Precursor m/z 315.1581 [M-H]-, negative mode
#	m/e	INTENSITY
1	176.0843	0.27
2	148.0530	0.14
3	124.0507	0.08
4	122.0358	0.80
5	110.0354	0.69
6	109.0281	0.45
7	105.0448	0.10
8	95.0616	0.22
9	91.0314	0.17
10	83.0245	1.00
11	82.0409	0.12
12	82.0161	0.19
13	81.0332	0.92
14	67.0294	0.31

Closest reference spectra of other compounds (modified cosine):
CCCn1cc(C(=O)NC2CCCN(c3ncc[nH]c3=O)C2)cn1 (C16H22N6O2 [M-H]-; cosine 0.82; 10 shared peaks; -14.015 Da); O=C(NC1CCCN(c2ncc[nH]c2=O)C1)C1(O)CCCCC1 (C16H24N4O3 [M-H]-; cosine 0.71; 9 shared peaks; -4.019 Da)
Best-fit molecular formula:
C15H20N6O2
Annotation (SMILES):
CCn1cc(C(=O)NC2CCCN(c3ncc[nH]c3=O)C2)cn1
Which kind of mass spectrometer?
Bruker timsTOF Pro 2
Collision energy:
60 eV
CCS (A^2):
176.0
